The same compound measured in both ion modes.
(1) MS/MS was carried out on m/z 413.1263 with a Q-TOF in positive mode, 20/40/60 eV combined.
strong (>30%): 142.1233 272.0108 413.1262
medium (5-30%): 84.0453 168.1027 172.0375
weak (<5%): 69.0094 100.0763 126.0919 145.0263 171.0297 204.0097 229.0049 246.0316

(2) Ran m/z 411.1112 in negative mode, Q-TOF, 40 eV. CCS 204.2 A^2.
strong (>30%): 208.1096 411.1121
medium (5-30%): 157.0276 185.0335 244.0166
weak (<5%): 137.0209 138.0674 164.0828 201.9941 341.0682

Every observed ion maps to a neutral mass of 412.1190 from 413.1263 as [M+H]+, 412.1185 from 411.1112 as [M-H]-.
Formula	C18H19F3N4O2S
Fragments	from the [M+H]+ precursor, 272.0108 C10H5F3N3OS+; 229.0049 C9H4F3N2S+; 168.1027 C9H14NO2+; 142.1233 C8H16NO+; 84.0453 C4H6NO+
Smiles	CC1CN(C(=O)Nc2nnc(-c3ccc(C(F)(F)F)cc3)s2)CC(C2CC2)O1
